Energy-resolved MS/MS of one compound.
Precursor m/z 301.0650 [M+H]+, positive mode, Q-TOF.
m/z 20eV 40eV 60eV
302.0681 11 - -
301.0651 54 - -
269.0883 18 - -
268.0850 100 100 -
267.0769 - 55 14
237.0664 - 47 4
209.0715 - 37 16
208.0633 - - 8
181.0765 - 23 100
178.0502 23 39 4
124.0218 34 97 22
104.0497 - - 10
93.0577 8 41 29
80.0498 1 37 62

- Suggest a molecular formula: C15H12N2O3S
- Elucidated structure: S(Cc1ccncc1)c1nc2ccc(C(=O)OC)cc2o1
